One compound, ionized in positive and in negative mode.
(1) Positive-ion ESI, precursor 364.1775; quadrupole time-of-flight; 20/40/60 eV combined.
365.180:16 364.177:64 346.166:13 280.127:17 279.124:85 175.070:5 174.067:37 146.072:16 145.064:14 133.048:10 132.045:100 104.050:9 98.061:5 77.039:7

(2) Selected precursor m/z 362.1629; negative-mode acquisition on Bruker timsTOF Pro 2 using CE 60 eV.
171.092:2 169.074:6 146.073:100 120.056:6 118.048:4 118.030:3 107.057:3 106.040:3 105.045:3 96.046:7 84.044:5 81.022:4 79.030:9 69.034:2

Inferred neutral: 363.1702 from 364.1775 as [M+H]+; 363.1702 from 362.1629 as [M-H]-
formula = C20H21N5O2
fragments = from the [M-H]- precursor, 146.073 C8H8N3-, 96.046 C5H6NO-, 84.044 C4H6NO-
smiles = Cc1nn(C)c2ncc(C(=O)Nc3cccc(CN4CCCC4=O)c3)cc12
